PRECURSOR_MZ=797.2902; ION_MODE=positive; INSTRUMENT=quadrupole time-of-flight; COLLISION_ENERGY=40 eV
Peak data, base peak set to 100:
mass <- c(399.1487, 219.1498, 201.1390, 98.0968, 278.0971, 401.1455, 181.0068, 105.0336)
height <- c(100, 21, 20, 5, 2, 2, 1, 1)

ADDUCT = [2M+H]+
NEUTRAL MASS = 398.1413
FORMULA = C20H22N4O3S
SMILES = O=C(NCC1CCCCN1S(=O)(=O)c1c[nH]c2ncccc12)c1ccccc1
NAME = N-[(1-{1H-pyrrolo[2,3-b]pyridine-3-sulfonyl}piperidin-2-yl)methyl]benzamide
